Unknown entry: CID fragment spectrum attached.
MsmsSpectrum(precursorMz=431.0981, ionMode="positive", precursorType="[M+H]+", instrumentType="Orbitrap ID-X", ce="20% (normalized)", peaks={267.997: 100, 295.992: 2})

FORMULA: C21H23BrN2O3
SMILES: COC(=O)N1CCc2ccc(Br)cc2C1C(=O)Nc1c(C)cc(C)cc1C
